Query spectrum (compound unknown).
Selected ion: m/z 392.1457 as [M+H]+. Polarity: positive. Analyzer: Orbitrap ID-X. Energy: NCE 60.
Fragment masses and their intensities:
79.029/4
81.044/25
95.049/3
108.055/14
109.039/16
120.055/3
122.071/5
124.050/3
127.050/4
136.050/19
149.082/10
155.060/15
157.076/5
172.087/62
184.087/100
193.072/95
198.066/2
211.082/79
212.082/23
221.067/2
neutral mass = 391.1393
precursor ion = C19H18N7O3+
fragments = 212.082 C12H10N3O+, 193.072 C8H9N4O2+, 184.087 C11H10N3+, 172.087 C10H10N3+, 81.044 C4H5N2+
formula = C19H17N7O3
rdbe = 15
groups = amide; benzene ring; imidazole; pyrimidine
smiles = Cn1c(=O)c2c(ncn2CC(=O)Nc2ccc(-c3ccccc3)nn2)n(C)c1=O
